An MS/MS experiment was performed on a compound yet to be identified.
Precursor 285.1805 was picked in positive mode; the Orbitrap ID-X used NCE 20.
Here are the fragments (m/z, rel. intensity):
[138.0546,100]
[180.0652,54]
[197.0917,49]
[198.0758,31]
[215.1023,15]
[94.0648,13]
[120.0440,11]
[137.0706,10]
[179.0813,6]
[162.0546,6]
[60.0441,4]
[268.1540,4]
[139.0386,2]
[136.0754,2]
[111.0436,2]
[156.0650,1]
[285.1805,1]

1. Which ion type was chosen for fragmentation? [M+H]+
2. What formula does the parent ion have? C14H25N2O4+
3. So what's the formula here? C14H24N2O4
4. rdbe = 4
5. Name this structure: Oseltamivir acid
6. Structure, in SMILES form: C(C)C(CC)OC1C=C(C(=O)O)CC(N)C1NC(C)=O
